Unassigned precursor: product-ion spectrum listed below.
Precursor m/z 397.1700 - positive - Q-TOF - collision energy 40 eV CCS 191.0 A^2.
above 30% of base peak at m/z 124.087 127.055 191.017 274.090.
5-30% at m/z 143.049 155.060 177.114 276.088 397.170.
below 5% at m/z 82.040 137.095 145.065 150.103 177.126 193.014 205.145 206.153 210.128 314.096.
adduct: [M+H]+
formula: C21H24N4O2S
smiles: O=S(=O)(c1cccc2ccccc12)N1CCCCC1c1nnc2n1CCCC2
name: 1-(naphthalene-1-sulfonyl)-2-{5H,6H,7H,8H-[1,2,4]triazolo[4,3-a]pyridin-3-yl}piperidine
